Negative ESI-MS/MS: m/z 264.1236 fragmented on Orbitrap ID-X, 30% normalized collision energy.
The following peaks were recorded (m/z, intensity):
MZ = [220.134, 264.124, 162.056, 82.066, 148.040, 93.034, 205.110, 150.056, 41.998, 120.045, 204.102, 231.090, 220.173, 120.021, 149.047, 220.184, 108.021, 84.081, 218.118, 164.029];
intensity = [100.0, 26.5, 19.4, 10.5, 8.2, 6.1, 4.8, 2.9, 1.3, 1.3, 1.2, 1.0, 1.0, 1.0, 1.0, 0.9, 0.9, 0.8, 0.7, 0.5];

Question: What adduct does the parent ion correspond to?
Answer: [M-H]-
Question: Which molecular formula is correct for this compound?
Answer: C14H19NO4
Question: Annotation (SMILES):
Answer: COc1ccc(C(=O)NC(CC(C)C)C(=O)O)cc1
Question: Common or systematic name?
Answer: (2R)-2-[(4-methoxyphenyl)formamido]-4-methylpentanoic acid
